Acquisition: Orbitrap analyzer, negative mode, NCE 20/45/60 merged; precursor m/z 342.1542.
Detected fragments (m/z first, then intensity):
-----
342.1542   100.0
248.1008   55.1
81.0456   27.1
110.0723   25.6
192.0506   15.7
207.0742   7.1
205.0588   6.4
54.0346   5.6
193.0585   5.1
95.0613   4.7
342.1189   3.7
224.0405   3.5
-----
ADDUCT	[M-H]-
FORMULA	C18H19F2N5
SMILES	Cc1cn[nH]c1CNC1CCc2nc(-c3ccc(F)cc3F)cn2C1
